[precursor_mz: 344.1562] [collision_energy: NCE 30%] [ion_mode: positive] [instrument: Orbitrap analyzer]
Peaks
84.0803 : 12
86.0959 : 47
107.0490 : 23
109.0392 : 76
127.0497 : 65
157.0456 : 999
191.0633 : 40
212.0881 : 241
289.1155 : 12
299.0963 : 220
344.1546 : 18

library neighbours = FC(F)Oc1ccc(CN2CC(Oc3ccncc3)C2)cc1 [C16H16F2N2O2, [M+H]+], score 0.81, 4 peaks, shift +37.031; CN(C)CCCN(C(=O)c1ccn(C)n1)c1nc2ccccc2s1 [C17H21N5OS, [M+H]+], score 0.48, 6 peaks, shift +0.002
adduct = [M+H]+
candidate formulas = C13H29NO5S2 (+0.6 ppm), C13H21N5O6 (-0.8 ppm), C9H17F4N9O (-0.9 ppm), C19H19F2N3O (-2.0 ppm); 25 CHNOPSFCl formulas within 5 ppm
formula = C19H19F2N3O
diagnostic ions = 107.0490 = hydroxybenzyl
rdbe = 11
groups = tertiary amine, benzene ring, imidazole
smiles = Cc1nc2ccccc2n1C1CN(Cc2ccc(OC(F)F)cc2)C1
